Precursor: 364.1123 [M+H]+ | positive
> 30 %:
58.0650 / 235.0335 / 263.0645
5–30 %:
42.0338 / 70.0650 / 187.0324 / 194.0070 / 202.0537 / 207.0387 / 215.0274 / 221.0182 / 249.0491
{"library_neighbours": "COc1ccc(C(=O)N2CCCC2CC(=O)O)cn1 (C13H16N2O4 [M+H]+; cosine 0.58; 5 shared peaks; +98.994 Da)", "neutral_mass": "363.1053", "formula": "C17H18FN3O3S", "fragments": "263.0645 C13H12FN2OS+, 235.0335 C11H8FN2OS+, 215.0274 C11H7N2OS+, 194.0070 C9H5FNOS+, 58.0650 C3H8N+", "class": "Quinoline carboxylic acids", "smiles": "CN1CCN(c2c(F)cc3c(=O)c(C(=O)O)cn4c3c2SCC4)CC1", "name": "Rufloxacin", "instrument": "Orbitrap ID-X", "collision_energy": "NCE 60%"}
